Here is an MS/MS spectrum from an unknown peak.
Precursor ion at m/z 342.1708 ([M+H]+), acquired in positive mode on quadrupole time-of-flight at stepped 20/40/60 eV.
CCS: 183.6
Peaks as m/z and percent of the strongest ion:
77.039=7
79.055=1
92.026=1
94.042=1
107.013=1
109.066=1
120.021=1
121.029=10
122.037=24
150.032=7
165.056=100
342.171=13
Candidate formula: C20H23NO4. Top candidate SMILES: c1cccc(OC2CCN(C(=O)c3cccc(OC)c3OC)CC2)c1.
